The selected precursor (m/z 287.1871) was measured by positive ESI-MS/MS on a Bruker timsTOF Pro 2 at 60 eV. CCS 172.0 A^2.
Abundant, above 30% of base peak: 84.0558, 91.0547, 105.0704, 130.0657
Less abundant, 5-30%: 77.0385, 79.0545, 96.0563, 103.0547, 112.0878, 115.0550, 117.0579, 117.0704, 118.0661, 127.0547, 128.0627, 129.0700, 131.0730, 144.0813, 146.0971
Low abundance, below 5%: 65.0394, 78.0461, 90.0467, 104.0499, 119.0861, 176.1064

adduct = [M+H]+
fragments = 130.0657 C9H8N+, 128.0627 C10H8+, 118.0661 C8H8N+, 117.0579 C8H7N+, 105.0704 C8H9+, 103.0547 C8H7+, 91.0547 C7H7+, 84.0558 C3H6N3+
diagnostic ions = 91.0547 = benzyl/tropylium; 77.0385 = phenyl
formula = C16H22N4O
rdbe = 8
groups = tertiary amine; benzene ring; morpholine
smiles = C1COC(c2ccccc2)CN1Cc1c(C)nnn1CC
